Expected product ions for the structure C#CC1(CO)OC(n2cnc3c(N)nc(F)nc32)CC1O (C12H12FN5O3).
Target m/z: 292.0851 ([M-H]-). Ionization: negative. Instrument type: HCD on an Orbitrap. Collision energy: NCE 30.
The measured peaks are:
m/z = 132.0313,151.0295,152.0374,158.0467,178.0530,206.0476,262.0735,292.0842
rel_int = 3,2,100,2,16,63,3,14
assignment = C5H2N5-,-,C5H3FN5-,C7H4N5-,C7H5FN5-,-,C11H9FN5O2-,C12H11FN5O3-
